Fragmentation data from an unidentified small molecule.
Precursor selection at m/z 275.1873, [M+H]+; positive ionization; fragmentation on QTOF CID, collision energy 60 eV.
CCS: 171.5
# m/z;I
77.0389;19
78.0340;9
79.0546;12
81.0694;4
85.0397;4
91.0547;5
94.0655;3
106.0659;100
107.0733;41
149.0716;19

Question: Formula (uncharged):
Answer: C15H22N4O
Question: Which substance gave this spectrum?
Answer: 8-amino-N-[(2-methylpyridin-3-yl)methyl]-6-azaspiro[3.4]octane-6-carboxamide
Question: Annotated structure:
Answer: Cc1ncccc1CNC(=O)N1CC(N)C2(CCC2)C1
